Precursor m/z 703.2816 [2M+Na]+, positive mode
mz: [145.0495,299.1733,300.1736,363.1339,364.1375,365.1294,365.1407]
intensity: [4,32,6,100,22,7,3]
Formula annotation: C16H24N2O4S. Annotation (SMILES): c1cn(C)c(=O)cc1CS(=O)(=O)CC(=O)NCC1CCCCC1. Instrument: Bruker timsTOF Pro 2. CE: 60 eV. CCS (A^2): 261.2.
